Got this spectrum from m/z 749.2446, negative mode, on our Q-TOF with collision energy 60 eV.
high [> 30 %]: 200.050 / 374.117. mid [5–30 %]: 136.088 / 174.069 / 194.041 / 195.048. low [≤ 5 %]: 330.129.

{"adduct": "[2M-H]-", "neutral_mass": "375.1253", "formula": "C18H21N3O4S", "rdbe": "10", "smiles": "Cn1cc(NS(=O)(=O)c2cc(C(=O)O)cc3c2CCCC3)c(C2CC2)n1", "name": "4-[(3-cyclopropyl-1-methyl-1H-pyrazol-4-yl)sulfamoyl]-5,6,7,8-tetrahydronaphthalene-2-carboxylic acid"}
